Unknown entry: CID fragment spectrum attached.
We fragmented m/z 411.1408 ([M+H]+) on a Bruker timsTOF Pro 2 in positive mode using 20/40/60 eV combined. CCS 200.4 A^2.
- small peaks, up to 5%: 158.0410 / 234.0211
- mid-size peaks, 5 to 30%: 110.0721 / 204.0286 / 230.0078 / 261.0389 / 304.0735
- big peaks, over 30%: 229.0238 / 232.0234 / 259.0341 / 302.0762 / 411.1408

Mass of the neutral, [M+H]+ basis: 411.1408 - 1.0073 = 410.1335 Da
Formula: C20H19FN6OS, +2.5 ppm, RDBE 14 (one of 196 candidates at 10 ppm).
MS2 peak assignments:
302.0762 C15H13FN3OS+, loss of C5H7N3
259.0341 C13H8FN2OS+, loss of C7H12N4
230.0078 C12H5FNOS+, loss of C8H15N5
229.0238 C12H6FN2S+, loss of C8H14N4O
We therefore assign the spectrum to CN(Cc1nc2cc(-c3ccc(F)cc3)sc2c(=O)[nH]1)Cc1nnc2n1CCC2, a compound of formula C20H19FN6OS.
